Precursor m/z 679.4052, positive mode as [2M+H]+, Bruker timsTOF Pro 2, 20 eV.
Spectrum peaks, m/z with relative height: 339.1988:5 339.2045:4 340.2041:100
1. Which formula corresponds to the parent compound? C17H29N3O2S
2. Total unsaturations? 5
